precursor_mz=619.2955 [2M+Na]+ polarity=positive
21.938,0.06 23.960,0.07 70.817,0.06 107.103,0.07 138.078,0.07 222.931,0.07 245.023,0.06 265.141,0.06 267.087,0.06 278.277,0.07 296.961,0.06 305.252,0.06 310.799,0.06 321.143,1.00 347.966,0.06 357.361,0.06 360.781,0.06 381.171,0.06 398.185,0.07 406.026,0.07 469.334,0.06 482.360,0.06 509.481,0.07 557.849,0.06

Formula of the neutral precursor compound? C15H18N6O
What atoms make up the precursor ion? C30H36N12NaO2+
Label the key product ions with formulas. 321.143 C15H18N6NaO+
Output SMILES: n1c(N2CCC(C(=O)NCC#CC)CC2)ccc2nncn12
MS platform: Bruker timsTOF Pro 2
Energy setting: stepped 20/40/60 eV
Collision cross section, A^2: 226.0
